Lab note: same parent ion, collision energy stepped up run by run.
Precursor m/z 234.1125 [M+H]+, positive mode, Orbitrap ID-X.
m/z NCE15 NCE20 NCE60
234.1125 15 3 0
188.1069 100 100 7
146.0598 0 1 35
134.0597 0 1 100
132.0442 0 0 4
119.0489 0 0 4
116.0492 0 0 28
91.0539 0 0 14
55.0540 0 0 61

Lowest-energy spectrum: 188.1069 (C12H14NO+) on top. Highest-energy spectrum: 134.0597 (C8H8NO+) on top.
Question: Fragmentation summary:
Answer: 188.1069 C12H14NO+, 146.0598 C9H8NO+, 134.0597 C8H8NO+, 116.0492 C8H6N+, 91.0539 C7H7+, 55.0540 C4H7+
Question: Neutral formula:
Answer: C13H15NO3
Question: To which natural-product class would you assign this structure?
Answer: Alkaloids; Pseudoalkaloids
Question: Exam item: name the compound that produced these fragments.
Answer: (2R)-3-methyl-2-(1-oxo-2,3-dihydro-1H-isoindol-2-yl)butanoic acid
Question: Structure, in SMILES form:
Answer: CC(C)C(C(=O)O)N1Cc2ccccc2C1=O
